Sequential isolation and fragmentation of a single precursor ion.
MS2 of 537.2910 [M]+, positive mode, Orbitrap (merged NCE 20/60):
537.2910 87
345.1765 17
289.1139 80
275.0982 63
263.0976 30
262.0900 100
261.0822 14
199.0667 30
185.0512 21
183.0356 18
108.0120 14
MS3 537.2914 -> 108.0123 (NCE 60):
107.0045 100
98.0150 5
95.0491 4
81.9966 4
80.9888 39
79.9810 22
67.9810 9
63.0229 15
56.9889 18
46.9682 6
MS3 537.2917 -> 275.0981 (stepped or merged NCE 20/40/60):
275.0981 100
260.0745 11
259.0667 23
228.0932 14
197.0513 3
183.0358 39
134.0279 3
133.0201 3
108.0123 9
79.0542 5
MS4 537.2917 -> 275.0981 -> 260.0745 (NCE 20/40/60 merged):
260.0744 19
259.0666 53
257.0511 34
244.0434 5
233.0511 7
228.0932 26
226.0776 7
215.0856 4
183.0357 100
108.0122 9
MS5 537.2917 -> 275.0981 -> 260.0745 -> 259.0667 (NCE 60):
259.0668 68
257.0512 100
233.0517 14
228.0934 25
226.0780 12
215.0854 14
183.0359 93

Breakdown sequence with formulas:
C36H42O2P+ -(C17H26O2)-> C19H16P+ -(CH3)-> C18H13P+ -(H)-> C18H12P+
Molecular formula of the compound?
C36H42O2P+
Please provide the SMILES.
CC1=C(C)C(=O)C(CCCCCCCCCC[P+](c2ccccc2)(c2ccccc2)c2ccccc2)=CC1=O
So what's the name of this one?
SKQ-1 ion
